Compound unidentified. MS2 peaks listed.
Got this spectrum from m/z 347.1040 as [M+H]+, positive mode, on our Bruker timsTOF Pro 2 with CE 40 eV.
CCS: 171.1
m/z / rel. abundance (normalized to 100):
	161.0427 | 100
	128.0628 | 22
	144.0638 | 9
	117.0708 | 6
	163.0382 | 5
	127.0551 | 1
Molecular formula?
C15H17F3N2O2S
Structural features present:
alcohol; urea; benzene ring; thiophene; trifluoromethyl
Deduced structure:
CC(NC(=O)NCCC(O)C(F)(F)F)c1csc2ccccc12
